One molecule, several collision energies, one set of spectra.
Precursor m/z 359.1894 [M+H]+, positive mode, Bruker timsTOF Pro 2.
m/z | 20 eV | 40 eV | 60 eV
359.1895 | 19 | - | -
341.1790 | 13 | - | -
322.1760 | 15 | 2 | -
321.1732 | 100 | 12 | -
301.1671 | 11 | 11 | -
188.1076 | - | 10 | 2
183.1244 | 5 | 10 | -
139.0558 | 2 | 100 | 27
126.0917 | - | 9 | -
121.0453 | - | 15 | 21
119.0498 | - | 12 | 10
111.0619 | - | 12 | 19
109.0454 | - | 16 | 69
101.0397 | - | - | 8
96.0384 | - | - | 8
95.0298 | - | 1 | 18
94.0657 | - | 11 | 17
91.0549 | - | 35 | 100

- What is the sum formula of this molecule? C16H24F2N4O3
- What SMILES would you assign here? n1nc(C2CN(C(=O)C(F)(F)C3(O)CCCCC3)CC2OC)cn1C
